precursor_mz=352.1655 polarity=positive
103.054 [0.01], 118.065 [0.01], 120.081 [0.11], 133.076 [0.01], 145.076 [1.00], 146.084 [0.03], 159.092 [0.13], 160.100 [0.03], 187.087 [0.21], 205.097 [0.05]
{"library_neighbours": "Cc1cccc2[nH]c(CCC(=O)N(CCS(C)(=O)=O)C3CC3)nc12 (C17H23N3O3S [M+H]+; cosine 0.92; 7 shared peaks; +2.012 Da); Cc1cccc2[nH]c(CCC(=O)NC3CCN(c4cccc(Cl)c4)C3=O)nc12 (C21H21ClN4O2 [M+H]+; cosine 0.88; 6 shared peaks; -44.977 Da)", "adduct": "[M+H]+", "candidate_formulas": "C20H21N3O3 (-0.2 ppm), C16H25F3NO2P (+2.1 ppm), C17H22FN3O4 (-3.4 ppm), C15H21F4N3O2 (+3.5 ppm); 27 CHNOPSFCl formulas within 5 ppm", "formula": "C20H21N3O3", "fragments": "187.087 C11H11N2O+; 160.100 C10H12N2+; 159.092 C10H11N2+; 146.084 C9H10N2+; 145.076 C9H9N2+; 120.081 C8H10N+", "smiles": "Cn1cnc2cc(CCC(=O)NC(Cc3ccccc3)C(=O)O)ccc21", "instrument": "Orbitrap ID-X", "collision_energy": "60% (normalized)"}
